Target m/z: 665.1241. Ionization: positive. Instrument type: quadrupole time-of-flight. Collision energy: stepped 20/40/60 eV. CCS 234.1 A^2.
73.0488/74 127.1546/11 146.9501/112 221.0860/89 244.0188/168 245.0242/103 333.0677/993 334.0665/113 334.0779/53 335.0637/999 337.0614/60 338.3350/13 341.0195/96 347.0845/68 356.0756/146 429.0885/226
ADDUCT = [2M+H]+
FORMULA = C13H17ClN2O4S
FRAGMENTS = 244.0188 C10H11ClNO2S+
GROUPS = carboxylic acid; amide; tertiary amine; morpholine; thiophene; aryl chloride
SMILES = CN(CC(=O)O)CC1CN(C(=O)c2ccc(Cl)s2)CCO1
NAME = 2-({[4-(5-chlorothiophene-2-carbonyl)morpholin-2-yl]methyl}(methyl)amino)acetic acid
